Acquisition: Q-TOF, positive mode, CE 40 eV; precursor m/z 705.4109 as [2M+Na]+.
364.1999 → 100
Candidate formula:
C20H27N3O2
Annotated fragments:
364.1999 C20H27N3NaO2+
